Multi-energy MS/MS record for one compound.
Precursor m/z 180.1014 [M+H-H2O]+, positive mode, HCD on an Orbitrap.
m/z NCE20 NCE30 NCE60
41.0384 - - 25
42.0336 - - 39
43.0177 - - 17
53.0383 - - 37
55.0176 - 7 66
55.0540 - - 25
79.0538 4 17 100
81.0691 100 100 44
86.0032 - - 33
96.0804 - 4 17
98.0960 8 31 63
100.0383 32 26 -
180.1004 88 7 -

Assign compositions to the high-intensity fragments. 98.0960 C6H12N+; 96.0804 C6H10N+; 86.0032 C6N+; 55.0540 C4H7+; 55.0176 C3H3O+; 43.0177 C2H3O+; 42.0336 C2H4N+; 41.0384 C3H5+
Anyone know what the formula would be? C10H15NO3
Q: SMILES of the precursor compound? CC(C)(C)c1cnc(CCC(=O)O)o1
